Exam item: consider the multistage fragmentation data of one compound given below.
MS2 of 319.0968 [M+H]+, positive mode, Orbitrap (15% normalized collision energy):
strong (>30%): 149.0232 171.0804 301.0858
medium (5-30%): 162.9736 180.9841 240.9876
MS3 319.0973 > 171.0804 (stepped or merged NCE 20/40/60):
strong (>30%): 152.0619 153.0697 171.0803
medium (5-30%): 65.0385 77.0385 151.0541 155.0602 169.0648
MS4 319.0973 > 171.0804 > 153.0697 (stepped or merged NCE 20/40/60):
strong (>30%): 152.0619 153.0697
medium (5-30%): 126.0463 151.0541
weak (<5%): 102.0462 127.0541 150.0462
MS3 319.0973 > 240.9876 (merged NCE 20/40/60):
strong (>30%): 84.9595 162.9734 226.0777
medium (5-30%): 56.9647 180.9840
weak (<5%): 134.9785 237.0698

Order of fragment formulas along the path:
C20H15O4+ -(C8H4O3)-> C12H11O+ -(H2O)-> C12H9+
Formula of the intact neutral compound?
C20H14O4
Name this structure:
Fendizoic acid
Elucidated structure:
O=C(O)c1ccccc1C(=O)c1ccc(O)c(-c2ccccc2)c1
